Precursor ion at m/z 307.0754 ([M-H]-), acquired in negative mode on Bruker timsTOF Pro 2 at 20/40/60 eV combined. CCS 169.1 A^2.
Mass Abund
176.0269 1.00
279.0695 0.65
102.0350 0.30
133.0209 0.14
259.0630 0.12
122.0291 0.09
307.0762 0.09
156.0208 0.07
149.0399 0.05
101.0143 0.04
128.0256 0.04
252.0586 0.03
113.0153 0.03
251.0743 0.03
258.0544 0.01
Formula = C15H9FN6O
Smiles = N#Cc1ccc(C(=O)Nc2cc(-n3cnnn3)ccc2F)cc1
